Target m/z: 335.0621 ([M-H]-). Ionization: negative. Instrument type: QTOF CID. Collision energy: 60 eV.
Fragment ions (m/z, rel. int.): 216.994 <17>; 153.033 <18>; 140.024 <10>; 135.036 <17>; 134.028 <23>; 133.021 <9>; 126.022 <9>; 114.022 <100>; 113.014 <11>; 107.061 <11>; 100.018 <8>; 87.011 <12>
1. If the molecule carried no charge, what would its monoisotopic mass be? 336.0692
2. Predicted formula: C14H13FN4O3S
3. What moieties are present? aniline nitrogen, nitrile, sulfonamide, benzene ring, pyrazole, aryl fluoride
4. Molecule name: N-(5-cyano-2-fluorophenyl)-1-(oxolan-3-yl)-1H-pyrazole-4-sulfonamide
5. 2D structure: N#Cc1ccc(F)c(NS(=O)(=O)c2cnn(C3CCOC3)c2)c1
